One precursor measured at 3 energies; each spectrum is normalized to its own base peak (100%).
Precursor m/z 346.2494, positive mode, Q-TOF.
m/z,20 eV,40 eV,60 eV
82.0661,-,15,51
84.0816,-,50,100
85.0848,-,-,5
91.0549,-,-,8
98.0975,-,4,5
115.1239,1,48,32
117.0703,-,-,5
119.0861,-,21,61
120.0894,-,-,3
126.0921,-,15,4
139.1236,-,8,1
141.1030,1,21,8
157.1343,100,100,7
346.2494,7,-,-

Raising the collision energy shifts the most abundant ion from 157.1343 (C8H17N2O+) to 84.0816 (C5H10N+).
{"adduct": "[M+H]+", "fragments": "157.1343 C8H17N2O+; 141.1030 C7H13N2O+; 126.0921 C7H12NO+; 119.0861 C9H11+; 115.1239 C6H15N2+; 84.0816 C5H10N+; 82.0661 C5H8N+", "formula": "C20H31N3O2", "smiles": "CC(=O)N1CCC(CN(C)C(=O)NC(C)Cc2cc(C)cc(C)c2)C1"}
